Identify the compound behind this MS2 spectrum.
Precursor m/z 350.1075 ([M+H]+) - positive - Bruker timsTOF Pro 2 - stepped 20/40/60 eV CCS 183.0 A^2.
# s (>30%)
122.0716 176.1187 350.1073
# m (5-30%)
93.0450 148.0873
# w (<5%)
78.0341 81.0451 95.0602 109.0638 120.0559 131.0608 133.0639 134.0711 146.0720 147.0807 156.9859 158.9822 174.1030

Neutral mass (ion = [M+H]+): 350.1075 - 1.0073 = 349.1002 Da.
84 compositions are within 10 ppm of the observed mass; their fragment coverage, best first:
C13H18F2N3O4P -0.2 ppm, 100%
C12H14F3N5O4 +1.2 ppm, 100%
C17H17ClFN3O2 +2.6 ppm, 100%
The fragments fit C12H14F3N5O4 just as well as C17H17ClFN3O2, but the true formula is C17H17ClFN3O2 (+2.6 ppm, RDBE 10).
So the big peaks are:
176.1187 C10H14N3+, loss of C7H4ClFO2
156.9859 C7H3ClFO+, loss of C10H15N3O
148.0873 C8H10N3+, loss of C9H8ClFO2
122.0716 C6H8N3+, loss of C11H10ClFO2
120.0559 C6H6N3+, loss of C11H12ClFO2
95.0602 C5H7N2+, loss of C12H11ClFNO2
93.0450 C5H5N2+, loss of C12H13ClFNO2
Structural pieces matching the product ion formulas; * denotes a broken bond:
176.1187 *Nc1cccnc1N1CCC(*)CC1
156.9859 *C(=O)c1ccc(Cl)cc1F
95.0602 *Nc1cccnc1*
93.0450 *Nc1cccnc1*
Result: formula C17H17ClFN3O2, SMILES N1(c2ncccc2NC(=O)c2ccc(Cl)cc2F)CCC(O)CC1
